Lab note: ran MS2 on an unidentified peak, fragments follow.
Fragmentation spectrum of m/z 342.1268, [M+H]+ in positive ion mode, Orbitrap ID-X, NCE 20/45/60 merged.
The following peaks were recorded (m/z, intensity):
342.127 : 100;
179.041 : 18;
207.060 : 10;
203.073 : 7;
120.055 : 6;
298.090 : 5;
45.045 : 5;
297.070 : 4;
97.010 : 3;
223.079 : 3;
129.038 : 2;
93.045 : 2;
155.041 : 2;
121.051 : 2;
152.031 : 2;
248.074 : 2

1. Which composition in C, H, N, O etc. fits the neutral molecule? C16H13F2N7
2. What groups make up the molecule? aniline nitrogen, nitrile, benzene ring, pyrazole, pyrimidine, aryl fluoride
3. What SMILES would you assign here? Fc1cccc(F)c1Nc1cc(-n2nc(CC)c(C#N)c2N)ncn1
4. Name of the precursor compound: 5-amino-1-[6-(2,6-difluoroanilino)-4-pyrimidinyl]-3-ethyl-1H-pyrazole-4-carbonitrile
